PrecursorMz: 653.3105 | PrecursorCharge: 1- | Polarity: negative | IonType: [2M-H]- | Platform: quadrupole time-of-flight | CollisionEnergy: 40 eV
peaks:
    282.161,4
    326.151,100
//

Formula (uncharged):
C18H21N3O3
What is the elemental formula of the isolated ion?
C36H41N6O6-
Top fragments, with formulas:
326.151 C18H20N3O3-; 282.161 C17H20N3O-
Connectivity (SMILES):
OC(=O)CCC1CCCN(C(=O)c2ccc(-n3cccn3)cc2)C1
